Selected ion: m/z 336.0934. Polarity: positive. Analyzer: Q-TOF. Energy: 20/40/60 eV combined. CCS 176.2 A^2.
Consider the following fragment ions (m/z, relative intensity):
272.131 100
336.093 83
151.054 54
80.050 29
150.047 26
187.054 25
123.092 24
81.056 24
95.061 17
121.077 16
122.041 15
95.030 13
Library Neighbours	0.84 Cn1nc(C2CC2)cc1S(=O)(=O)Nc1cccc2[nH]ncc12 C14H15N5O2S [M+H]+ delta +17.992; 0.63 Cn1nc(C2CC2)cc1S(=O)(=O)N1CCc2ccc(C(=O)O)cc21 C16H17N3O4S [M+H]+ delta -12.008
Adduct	[M+H]+
Neutral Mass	335.0852
Candidate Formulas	C8H20Cl2FN7S (-0.2 ppm), C14H14FN5O2S (+2.7 ppm), C8H16F3N5O4S (-4.1 ppm); 81 CHNOPSFCl formulas within 10 ppm
Formula	C14H14FN5O2S
Smiles	Cn1nc(C2CC2)cc1S(=O)(=O)Nc1n[nH]c2cccc(F)c12
Name	3-cyclopropyl-N-(4-fluoro-1H-indazol-3-yl)-1-methyl-1H-pyrazole-5-sulfonamide
